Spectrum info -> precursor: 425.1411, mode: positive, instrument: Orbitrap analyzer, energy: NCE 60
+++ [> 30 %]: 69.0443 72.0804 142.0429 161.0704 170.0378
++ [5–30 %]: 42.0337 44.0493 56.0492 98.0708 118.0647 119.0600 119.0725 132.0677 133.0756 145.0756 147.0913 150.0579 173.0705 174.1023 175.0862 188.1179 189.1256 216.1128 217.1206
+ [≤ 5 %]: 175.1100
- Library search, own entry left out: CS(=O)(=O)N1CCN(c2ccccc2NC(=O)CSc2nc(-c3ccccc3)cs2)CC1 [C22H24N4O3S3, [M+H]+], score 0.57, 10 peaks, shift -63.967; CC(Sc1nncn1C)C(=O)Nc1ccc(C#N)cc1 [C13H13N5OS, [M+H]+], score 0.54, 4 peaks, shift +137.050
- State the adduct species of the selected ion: [M+H]+
- Neutral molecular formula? C17H24N6O3S2
- Assign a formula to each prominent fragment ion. 170.0378 C6H8N3OS+, 142.0429 C5H8N3S+, 72.0804 C4H10N+
- SMILES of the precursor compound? Cc1nnc(SCC(=O)Nc2ccccc2N2CCN(S(C)(=O)=O)CC2)n1C
